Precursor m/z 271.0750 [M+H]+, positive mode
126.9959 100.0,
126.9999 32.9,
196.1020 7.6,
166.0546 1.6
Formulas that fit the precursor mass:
C11H14N2O4S (+1.1 ppm), C10H12FN4O2P (-1.7 ppm), C14H13F3S (-4.7 ppm), C15H6N6 (+8.6 ppm), C11H11FN2O5 (+9.3 ppm); 40 CHNOPSFCl formulas within 10 ppm
What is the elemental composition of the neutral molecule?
C11H14N2O4S
Identify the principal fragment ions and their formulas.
126.9959 C4H3N2OS+
Compound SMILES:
COC1CC(OC(=O)c2csc(NC(C)=O)n2)C1
Which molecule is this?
3-methoxycyclobutyl 2-acetamido-1,3-thiazole-4-carboxylate
Which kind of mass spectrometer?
Bruker timsTOF Pro 2
Collision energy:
60 eV
CCS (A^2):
161.3
